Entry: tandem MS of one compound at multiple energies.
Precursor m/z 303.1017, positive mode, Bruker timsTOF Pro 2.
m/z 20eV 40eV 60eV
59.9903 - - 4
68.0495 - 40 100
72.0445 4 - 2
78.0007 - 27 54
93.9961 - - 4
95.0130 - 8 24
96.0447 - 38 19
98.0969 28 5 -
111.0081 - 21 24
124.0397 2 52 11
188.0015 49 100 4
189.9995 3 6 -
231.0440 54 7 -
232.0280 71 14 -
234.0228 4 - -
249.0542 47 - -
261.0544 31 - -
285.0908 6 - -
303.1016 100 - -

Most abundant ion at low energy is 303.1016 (C12H19N2O5S+); at high energy it is 68.0495 (C4H6N+).
ADDUCT: [M+H]+
FORMULA: C12H18N2O5S
SMILES: CCC1CN(C(=O)c2ccc(S(=O)(=O)NC)o2)CCO1
NAME: 5-(2-ethylmorpholine-4-carbonyl)-N-methylfuran-2-sulfonamide
